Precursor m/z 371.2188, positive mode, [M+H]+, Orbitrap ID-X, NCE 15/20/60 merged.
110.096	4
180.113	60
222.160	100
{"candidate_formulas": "C19H26N6O2 (-0.5 ppm), C19H34N2OS2 (+0.7 ppm), C11H30N8O4S (+1.2 ppm), C17H35ClO6 (-1.9 ppm); 26 CHNOPSFCl formulas within 5 ppm", "formula": "C19H26N6O2", "smiles": "o1nc(C(C)C)nc1CN1CCC(COc2ccc3nc(C)cn3n2)CC1"}
